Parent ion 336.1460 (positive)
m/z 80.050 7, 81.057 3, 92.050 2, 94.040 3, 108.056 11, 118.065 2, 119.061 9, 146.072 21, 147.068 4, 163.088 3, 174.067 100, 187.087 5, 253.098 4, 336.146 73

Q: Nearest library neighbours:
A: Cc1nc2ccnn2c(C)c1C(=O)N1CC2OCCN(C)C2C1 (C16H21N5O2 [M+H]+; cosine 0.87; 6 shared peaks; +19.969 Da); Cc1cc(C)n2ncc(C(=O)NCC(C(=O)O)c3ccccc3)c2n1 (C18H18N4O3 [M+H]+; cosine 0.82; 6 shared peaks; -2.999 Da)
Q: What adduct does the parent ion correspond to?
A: [M+H]+
Q: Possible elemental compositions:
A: C18H17N5O2 (+1.5 ppm), C10H18F5N5O2 (+2.0 ppm), C16H22N3O3P (-3.4 ppm), C12H22ClN5O4 (+8.0 ppm), C18H22FNO2S (+9.5 ppm); 48 CHNOPSFCl formulas within 10 ppm
Q: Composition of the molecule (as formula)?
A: C18H17N5O2
Q: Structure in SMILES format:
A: Cc1nc2ccnn2c(C)c1C(=O)Nc1ccc2c(c1)CCC(=O)N2
Q: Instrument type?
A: Bruker timsTOF Pro 2
Q: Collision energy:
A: 20/40/60 eV combined
Q: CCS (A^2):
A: 190.0
